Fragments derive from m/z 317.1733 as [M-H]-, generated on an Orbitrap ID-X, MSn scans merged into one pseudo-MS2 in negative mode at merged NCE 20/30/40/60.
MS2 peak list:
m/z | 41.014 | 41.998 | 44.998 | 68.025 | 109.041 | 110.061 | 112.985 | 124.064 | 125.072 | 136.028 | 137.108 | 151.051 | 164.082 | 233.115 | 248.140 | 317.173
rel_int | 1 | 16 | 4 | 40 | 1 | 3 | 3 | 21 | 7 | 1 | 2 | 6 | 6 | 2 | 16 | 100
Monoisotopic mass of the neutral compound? 318.1804
Ion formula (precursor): C15H21N6O2-
Interpreted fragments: 248.140 C13H18N3O2-, 164.082 C8H10N3O-, 151.051 C7H7N2O2-, 125.072 C6H9N2O-, 124.064 C6H8N2O-, 68.025 C2H2N3-, 41.998 CNO-
Calculated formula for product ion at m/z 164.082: C8H10N3O-
Going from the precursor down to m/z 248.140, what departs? C2H3N3
Diagnostic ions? 41.998 = cyanate
What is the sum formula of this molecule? C15H22N6O2
Number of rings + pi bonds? 8
Which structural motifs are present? urea; piperidine
Any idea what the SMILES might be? CC(C)c1cc(NC(=O)N2CCC(Cn3ccnn3)CC2)no1
